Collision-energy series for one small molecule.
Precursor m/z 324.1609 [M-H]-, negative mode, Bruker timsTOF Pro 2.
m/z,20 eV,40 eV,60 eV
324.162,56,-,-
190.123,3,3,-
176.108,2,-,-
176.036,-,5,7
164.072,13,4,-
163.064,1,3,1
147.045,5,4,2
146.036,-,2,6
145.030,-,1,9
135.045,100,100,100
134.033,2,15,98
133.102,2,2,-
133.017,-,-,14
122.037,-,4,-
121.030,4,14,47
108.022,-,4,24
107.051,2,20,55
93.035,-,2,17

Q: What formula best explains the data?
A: C20H23NO3
Q: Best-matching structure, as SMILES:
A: CCCC(C(=O)N1CCOc2ccc(O)cc2C1)c1ccccc1
